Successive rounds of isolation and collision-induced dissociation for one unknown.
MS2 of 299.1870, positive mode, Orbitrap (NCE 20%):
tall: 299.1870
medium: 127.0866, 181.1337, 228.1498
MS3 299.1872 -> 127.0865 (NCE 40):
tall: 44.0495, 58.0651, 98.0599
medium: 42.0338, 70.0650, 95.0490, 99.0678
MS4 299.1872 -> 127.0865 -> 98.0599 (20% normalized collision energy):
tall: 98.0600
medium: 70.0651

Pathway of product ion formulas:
C17H23N4O+ -(C11H12N2)-> C6H11N2O+ -(CH3N)-> C5H8NO+
{"adduct": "[M+H]+", "formula": "C17H22N4O", "smiles": "CN1CCC(N2CCC(c3c[nH]c4ncccc34)CC2)C1=O"}
